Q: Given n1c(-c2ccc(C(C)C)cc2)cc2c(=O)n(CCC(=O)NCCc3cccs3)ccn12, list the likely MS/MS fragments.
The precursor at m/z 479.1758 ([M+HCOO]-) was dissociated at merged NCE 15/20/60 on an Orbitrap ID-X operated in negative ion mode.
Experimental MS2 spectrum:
Mass	252.114	44.998	433.169	237.091	236.083
Height	100.0	86.3	37.7	5.7	2.7
